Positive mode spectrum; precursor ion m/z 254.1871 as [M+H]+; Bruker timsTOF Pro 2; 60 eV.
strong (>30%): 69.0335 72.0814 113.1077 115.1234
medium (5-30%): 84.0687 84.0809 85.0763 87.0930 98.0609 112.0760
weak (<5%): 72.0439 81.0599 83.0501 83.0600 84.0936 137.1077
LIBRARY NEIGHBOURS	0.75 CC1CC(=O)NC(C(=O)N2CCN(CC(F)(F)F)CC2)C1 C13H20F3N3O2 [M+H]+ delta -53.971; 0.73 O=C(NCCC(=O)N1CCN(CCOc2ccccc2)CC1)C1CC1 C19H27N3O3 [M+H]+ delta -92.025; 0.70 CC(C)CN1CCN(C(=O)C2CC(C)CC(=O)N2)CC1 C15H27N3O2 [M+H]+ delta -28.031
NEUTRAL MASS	253.1790
CANDIDATE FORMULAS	C10H24FN3O3 (-1.4 ppm), C13H23N3O2 (+3.1 ppm), C8H24ClN7 (+6.5 ppm)
FORMULA	C13H23N3O2
FRAGMENTS	115.1234 C6H15N2+, 72.0814 C4H10N+, 69.0335 C4H5O+
DIAGNOSTIC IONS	84.0809 = tetrahydropyridinium (piperidine type)
GROUPS	amide; lactam; tertiary amine; piperazine
SMILES	CCN1CCN(C(=O)C2CC(C)CC(=O)N2)CC1
NAME	(4S,6S)-6-(4-ethylpiperazine-1-carbonyl)-4-methylpiperidin-2-one
